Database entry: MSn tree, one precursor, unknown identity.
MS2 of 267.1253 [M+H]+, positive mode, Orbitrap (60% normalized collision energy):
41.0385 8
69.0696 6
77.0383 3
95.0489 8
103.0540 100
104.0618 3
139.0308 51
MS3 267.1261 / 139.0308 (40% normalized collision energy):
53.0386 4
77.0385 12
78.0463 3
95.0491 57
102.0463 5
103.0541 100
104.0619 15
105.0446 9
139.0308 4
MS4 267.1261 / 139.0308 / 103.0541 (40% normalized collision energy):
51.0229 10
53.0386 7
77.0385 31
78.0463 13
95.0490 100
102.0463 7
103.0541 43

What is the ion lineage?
C14H20ClN2O+, minus C6H12N2O gives C8H8Cl+, minus ClH gives C8H7+
FORMULA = C14H19ClN2O
SMILES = O=C(NCCc1cccc(Cl)c1)NCC1CCC1
